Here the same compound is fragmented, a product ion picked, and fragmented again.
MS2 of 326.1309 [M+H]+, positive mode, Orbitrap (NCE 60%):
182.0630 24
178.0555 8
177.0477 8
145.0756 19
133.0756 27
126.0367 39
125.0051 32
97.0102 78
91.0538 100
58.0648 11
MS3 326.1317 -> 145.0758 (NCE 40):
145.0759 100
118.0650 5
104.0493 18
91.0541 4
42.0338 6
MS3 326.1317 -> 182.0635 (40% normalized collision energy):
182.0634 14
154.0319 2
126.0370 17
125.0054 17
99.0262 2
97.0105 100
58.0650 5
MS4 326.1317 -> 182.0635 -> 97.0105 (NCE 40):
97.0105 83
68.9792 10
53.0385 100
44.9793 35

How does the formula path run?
C18H20N3OS+ -(C9H11NOS)-> C9H9N2+
C18H20N3OS+ -(C9H8N2)-> C9H12NOS+ -(C4H7NO)-> C5H5S+
FORMULA: C18H19N3OS
SMILES: O=C(Cc1cccs1)NCCCn1ccnc1-c1ccccc1
